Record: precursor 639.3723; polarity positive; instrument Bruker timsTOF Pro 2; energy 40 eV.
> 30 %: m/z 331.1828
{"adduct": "[2M+Na]+", "neutral_mass": "308.1922", "formula": "C17H28N2OS"}
